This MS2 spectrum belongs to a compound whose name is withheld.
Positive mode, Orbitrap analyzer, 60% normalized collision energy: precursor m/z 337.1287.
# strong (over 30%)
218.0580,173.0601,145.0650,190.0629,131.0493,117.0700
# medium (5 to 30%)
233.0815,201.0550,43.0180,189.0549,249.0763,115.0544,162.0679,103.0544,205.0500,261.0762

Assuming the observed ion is [M+H]+, M is 337.1287 - 1.0073 = 336.1214 Da.
At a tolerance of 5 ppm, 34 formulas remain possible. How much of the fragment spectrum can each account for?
C17H20O7 +1.5 ppm, 100%
C18H16N4O3 -2.4 ppm, 69%
C9H18FN8O3P -2.8 ppm, 69%
Result: C17H20O7 explains the most MS/MS signal at +1.5 ppm, RDBE 8.
Proposed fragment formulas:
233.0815 C13H13O4+, loss of C4H8O3
218.0580 C12H10O4+, loss of C5H11O3
201.0550 C12H9O3+, loss of C5H12O4
190.0629 C11H10O3+, loss of C6H11O4
173.0601 C11H9O2+, loss of C6H12O5
Substructure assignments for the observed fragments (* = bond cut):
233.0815 *CCc1c(C)c2cc(OC)c(O)c(*)c2oc1=O
218.0580 *Cc1c(C)c2cc(OC)c(O)c(*)c2oc1=O
The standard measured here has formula C17H20O7 and structure COCCOCCc1c(C)c2cc(OC)c(O)c(C=O)c2oc1=O.
